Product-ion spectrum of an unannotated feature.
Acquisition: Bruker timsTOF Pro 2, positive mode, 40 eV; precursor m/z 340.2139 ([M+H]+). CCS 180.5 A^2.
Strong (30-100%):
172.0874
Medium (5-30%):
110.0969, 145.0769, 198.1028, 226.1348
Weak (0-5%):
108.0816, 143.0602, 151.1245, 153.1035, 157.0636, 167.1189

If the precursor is [M+H]+, then M = 340.2139 - 1.0073 = 339.2066 Da.
Formula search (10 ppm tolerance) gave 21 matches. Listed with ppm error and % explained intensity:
C16H26FN5O2 -1.3 ppm, 18%
C19H25N5O +2.1 ppm, 100%
C17H30N3O2P -2.8 ppm, 18%
C11H29N7O3S +4.0 ppm, 85%
We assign C19H25N5O, which fits the MS/MS peaks best (+2.1 ppm; RDBE = 10).
Interpreting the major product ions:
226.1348 C14H16N3+, loss of C5H10N2O
198.1028 C12H12N3+, loss of C7H14N2O
172.0874 C10H10N3+, loss of C9H16N2O
167.1189 C9H15N2O+, loss of C10H11N3
153.1035 C8H13N2O+, loss of C11H13N3
145.0769 C9H9N2+, loss of C10H17N3O
143.0602 C9H7N2+, loss of C10H19N3O
110.0969 C7H12N+, loss of C12H14N4O
Substructures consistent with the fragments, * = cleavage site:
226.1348 *C1CCN(c2ncnc3ccc(C)cc23)CC1
145.0769 *c1ncnc2ccc(C)cc12
143.0602 *c1ncnc2ccc(C)cc12
Verdict: Cc1ccc2ncnc(N3CCC(N4CCCC4C(N)=O)CC3)c2c1 (formula C19H25N5O).
